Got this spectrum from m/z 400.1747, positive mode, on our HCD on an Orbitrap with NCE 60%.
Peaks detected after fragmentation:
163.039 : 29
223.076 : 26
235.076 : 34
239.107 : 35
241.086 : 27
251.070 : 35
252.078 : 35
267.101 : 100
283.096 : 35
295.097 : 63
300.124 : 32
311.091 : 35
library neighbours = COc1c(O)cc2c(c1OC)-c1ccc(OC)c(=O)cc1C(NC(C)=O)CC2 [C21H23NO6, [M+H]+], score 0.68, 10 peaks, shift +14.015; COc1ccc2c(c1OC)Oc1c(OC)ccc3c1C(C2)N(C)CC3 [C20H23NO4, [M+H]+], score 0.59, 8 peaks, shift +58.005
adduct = [M+H]+
candidate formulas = C17H34ClNO3S2 (+1.4 ppm), C23H26FNO2S (+1.5 ppm), C22H25NO6 (-1.9 ppm), C15H22FN7O5 (+2.0 ppm), C15H30FN3O4S2 (+3.1 ppm); 49 CHNOPSFCl formulas within 5 ppm
formula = C22H25NO6
precursor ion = C22H26NO6+
groups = amide, methoxy, benzene ring
smiles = COc1cc2c(c(OC)c1OC)-c1ccc(OC)c(=O)cc1C(NC(C)=O)CC2
name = colchicine
reported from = Colchicum autumnale, Colchicum speciosum, Colchicum ritchii, Colchicum bulbocodium, among others
